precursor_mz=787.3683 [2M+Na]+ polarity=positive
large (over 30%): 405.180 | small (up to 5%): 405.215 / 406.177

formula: C22H26N2O4
instrument: Bruker timsTOF Pro 2
collision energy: 40 eV
ccs: 277.3
